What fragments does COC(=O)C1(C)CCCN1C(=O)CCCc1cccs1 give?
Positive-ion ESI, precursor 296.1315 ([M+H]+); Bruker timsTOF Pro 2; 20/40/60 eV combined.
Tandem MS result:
82.0657, 2
84.0813, 100
91.0548, 7
97.0111, 45
111.0268, 4
125.0422, 7
135.0268, 9
144.1024, 58
153.0373, 30
236.1108, 14
264.1060, 2
296.1320, 8
Ion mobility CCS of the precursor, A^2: 163.2
